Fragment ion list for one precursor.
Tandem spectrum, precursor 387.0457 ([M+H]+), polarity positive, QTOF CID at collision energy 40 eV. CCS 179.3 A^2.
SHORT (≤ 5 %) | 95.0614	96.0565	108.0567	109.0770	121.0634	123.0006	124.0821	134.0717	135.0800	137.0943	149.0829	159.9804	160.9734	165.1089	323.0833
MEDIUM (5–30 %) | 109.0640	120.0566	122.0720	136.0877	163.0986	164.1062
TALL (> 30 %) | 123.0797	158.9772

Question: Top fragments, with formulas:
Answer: 163.0986 C8H11N4+, 136.0877 C7H10N3+, 122.0720 C6H8N3+, 96.0565 C4H6N3+
Question: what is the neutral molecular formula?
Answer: C15H16Cl2N4O2S
Question: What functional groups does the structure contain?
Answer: aniline nitrogen, sulfonamide, benzene ring, piperazine, aryl chloride
Question: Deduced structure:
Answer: C1CN(c2cnccn2)CCN1S(=O)(=O)Cc1c(Cl)cccc1Cl
